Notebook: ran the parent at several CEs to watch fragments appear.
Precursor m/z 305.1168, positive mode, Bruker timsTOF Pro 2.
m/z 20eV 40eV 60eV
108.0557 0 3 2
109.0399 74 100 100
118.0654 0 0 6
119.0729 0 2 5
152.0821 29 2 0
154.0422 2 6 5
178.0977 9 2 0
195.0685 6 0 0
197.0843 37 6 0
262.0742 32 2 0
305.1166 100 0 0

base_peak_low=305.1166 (C15H18ClN4O+); base_peak_high=109.0399 (C5H5N2O+)
Ionization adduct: [M+H]+
Formula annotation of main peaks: 262.0742 C13H13ClN3O+; 197.0843 C10H14ClN2+; 152.0821 C7H10N3O+; 109.0399 C5H5N2O+
What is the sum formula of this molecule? C15H17ClN4O
Structure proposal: Cc1cc(C(=O)N2CCN(c3cccc(Cl)c3)CC2)[nH]n1
